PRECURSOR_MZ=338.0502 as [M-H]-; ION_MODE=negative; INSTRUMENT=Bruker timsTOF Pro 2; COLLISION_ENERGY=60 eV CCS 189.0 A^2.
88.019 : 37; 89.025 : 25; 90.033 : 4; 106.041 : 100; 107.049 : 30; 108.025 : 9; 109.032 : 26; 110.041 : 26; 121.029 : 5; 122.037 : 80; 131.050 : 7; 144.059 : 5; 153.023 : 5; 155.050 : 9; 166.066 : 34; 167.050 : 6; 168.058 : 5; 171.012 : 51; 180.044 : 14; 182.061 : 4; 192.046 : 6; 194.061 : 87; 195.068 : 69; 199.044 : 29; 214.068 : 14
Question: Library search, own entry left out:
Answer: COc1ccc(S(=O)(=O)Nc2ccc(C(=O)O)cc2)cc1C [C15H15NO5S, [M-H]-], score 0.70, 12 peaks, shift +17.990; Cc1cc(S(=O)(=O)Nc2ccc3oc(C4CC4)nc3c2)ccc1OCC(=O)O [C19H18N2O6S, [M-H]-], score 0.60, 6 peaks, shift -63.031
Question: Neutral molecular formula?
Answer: C15H14FNO5S
Question: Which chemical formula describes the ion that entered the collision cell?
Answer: C15H13FNO5S-
Question: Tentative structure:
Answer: COc1ccc(S(=O)(=O)Nc2ccc(C(=O)O)cc2F)cc1C
